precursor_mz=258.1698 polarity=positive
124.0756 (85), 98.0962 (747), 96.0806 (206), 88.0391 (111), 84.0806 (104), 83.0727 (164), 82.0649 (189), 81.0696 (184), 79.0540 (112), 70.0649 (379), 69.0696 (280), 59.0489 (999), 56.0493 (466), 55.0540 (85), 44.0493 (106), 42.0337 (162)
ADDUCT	[M+H]+
FORMULA	C13H23NO4
SMILES	CCC(C(=O)OC)C(=O)N1CCC(C)C(OC)C1
INSTRUMENT	Orbitrap ID-X
COLLISION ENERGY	NCE 60%
